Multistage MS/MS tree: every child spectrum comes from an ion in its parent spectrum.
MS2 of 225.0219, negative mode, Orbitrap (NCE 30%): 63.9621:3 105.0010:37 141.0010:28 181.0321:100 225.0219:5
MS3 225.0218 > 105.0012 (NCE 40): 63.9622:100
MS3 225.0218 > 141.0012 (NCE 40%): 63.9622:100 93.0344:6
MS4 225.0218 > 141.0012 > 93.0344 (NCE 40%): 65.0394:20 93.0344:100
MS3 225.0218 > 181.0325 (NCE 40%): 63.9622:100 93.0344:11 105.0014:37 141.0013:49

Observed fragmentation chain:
C10H9O4S- -(C7H4O2)-> C3H5O2S-
C10H9O4S- -(C4H4O2)-> C6H5O2S- -(OS)-> C6H5O-
C10H9O4S- -(CO2)-> C9H9O2S-
Which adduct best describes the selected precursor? [M-H]-
Composition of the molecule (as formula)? C10H10O4S
Give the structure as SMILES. O=C(O)c1ccc(S(=O)(=O)C2CC2)cc1
Assigned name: 4-(Cyclopropylsulfonyl)benzoic acid
